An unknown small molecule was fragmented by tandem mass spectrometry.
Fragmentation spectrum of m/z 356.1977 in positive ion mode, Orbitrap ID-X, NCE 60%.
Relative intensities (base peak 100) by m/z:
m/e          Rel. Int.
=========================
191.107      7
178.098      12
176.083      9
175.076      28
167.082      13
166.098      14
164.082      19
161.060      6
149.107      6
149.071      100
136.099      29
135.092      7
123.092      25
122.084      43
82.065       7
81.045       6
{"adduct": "[M+H]+", "neutral_mass": "355.1896", "fragments": "175.076 C11H11O2+, 149.071 C8H9N2O+, 122.084 C7H10N2+", "formula": "C20H25N3O3", "rdbe": "10", "groups": "amide, methoxy, benzene ring, pyrrolidine, imidazole", "smiles": "COc1ccc(C2CCCN2C(=O)c2cnc3n2CCCC3)c(OC)c1"}
